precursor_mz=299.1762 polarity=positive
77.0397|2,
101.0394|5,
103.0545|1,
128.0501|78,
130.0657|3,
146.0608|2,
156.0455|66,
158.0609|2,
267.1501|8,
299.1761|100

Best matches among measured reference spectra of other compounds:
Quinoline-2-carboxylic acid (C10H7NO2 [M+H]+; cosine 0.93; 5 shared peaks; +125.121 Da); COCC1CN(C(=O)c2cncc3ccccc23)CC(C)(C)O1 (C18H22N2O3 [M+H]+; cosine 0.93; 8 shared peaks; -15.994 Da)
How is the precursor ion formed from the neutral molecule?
[M+H]+
What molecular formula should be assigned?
C18H22N2O2
Which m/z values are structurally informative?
77.0397 = phenyl
Molecular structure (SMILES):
COCC1CCCCN(C(=O)c2cncc3ccccc23)C1
What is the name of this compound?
4-[3-(methoxymethyl)azepane-1-carbonyl]isoquinoline
MS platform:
Bruker timsTOF Pro 2
Energy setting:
stepped 20/40/60 eV
CCS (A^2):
170.1
